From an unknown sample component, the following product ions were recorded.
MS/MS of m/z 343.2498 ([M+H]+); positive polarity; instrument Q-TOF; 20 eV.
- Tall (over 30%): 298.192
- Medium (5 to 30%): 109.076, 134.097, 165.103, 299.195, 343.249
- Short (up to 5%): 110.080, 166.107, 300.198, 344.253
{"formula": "C20H30N4O", "smiles": "Cc1ccc(C(CNC(=O)C(C)Cc2c(C)n[nH]c2C)N(C)C)cc1"}
